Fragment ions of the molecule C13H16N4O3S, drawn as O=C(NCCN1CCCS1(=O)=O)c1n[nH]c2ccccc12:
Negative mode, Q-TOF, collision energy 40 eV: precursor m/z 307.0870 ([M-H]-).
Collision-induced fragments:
Big peaks, >30% at m/z 117.0463 [C7H5N2-] 120.0127 [C3H6NO2S-].
Mid-size peaks, 5-30% at m/z 91.9807 [CH2NO2S-] 142.0415 [C8H4N3-] 156.0564 [C9H6N3-] 160.0513 [C8H6N3O-] 186.0671 [C10H8N3O-] 215.0937 [C11H11N4O-].
Small peaks, <5% at m/z 64.9696 [HO2S-].
